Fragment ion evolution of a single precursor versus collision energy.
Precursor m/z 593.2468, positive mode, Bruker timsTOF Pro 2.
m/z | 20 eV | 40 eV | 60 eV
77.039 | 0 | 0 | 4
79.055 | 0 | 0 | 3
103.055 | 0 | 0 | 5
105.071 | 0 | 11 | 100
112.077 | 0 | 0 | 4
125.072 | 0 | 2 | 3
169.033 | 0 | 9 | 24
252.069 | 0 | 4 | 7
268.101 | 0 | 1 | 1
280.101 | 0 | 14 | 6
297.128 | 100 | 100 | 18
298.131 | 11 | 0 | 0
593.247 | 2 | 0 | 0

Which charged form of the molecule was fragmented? [2M+H]+. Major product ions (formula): 280.101 C14H18NO3S+; 169.033 C8H9O2S+; 105.071 C8H9+. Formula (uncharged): C14H20N2O3S. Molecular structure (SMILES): c1(CC)ccccc1S(=O)(=O)NC1CCNC(=O)CC1.
